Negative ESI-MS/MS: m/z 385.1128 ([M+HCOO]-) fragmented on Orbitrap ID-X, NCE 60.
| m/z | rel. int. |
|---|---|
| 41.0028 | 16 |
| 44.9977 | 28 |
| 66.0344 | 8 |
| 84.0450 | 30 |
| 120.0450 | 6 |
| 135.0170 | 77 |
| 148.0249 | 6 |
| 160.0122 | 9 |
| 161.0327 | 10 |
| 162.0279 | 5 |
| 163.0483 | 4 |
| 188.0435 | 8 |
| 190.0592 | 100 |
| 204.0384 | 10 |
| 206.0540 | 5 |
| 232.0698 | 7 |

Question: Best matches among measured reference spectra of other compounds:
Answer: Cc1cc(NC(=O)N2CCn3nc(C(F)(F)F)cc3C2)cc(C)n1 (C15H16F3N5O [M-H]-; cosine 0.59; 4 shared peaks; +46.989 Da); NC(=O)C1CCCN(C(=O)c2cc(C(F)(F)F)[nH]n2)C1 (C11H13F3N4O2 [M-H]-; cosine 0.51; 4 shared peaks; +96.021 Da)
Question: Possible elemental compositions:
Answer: C15H15F3N4O2 (-0.3 ppm), C13H20N6OS2 (+1.8 ppm), C14H19F3O6 (+3.6 ppm); 39 CHNOPSFCl formulas within 5 ppm
Question: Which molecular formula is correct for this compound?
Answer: C15H15F3N4O2
Question: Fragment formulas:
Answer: 190.0592 C7H7F3N3-, 188.0435 C7H5F3N3-, 161.0327 C6H4F3N2-, 160.0122 C5HF3N3-, 135.0170 C4H2F3N2-, 84.0450 C4H6NO-, 66.0344 C4H4N-, 41.0028 C2HO-
Question: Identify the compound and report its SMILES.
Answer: O=C(CCc1ccc(=O)[nH]c1)N1CCn2nc(C(F)(F)F)cc2C1
